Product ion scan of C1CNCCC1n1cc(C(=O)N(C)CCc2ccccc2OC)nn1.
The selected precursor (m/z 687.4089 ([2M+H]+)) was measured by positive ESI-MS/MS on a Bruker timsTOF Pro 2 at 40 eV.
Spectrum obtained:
82.067: 6 C5H8N+
84.082: 20 C5H10N+
135.081: 15 C9H11O+
151.088: 10
166.124: 38 C10H16NO+
166.135: 7
188.108: 3
200.106: 3
202.121: 3
215.118: 6
233.129: 31
235.145: 8
257.165: 9
261.134: 29 C13H17N4O2+
261.161: 12
316.202: 34
316.216: 5
344.209: 100 C18H26N5O2+
CCS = 264.3
